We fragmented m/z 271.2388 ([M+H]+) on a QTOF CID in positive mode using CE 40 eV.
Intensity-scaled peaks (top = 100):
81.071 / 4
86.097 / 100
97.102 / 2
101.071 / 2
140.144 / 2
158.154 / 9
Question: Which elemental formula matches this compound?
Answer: C15H30N2O2
Question: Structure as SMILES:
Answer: CC(C)N(C)CC(=O)NCC1CCOC1C(C)(C)C
